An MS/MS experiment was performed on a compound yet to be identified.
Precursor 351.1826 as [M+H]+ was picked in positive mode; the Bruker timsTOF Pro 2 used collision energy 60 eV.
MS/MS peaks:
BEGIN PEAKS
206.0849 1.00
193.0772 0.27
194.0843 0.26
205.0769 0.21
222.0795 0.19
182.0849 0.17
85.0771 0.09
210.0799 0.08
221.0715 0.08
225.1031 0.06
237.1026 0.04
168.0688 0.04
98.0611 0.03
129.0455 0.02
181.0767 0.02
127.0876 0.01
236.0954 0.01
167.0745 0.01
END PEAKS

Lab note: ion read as [M+H]+, so M = 351.1826 - 1.0073 = 350.1753 Da.
10 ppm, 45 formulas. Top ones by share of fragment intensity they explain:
C20H22N4O2 +3.0 ppm, 97%
C12H23F5N4O2 +3.4 ppm, 70%
C12H26N6O4S +4.9 ppm, 93%
C13H19FN10O +7.4 ppm, 86%
C25H22N2 -8.5 ppm, 77%
Going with C20H22N4O2 here - most fragments fit it, +3.0 ppm off, RDBE 12.
Given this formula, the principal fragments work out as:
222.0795 C14H10N2O+, loss of C6H13N2O
206.0849 C14H10N2+, loss of C6H13N2O2
205.0769 C14H9N2+, loss of C6H14N2O2
194.0843 C13H10N2+, loss of C7H13N2O2
193.0772 C13H9N2+, loss of C7H14N2O2
Portions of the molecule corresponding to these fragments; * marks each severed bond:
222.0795 *c1nc2ccccc2n1-c1ccc(OC)cc1
206.0849 *Cc1nc2ccccc2n1-c1ccc(*)cc1
205.0769 *Cc1nc2ccccc2n1-c1ccc(*)cc1
194.0843 *c1ccc(-n2c(*)nc3ccccc32)cc1
Taken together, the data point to COc1ccc(-n2c(CN3CCNC(=O)CC3)nc3ccccc32)cc1 (C20H22N4O2).
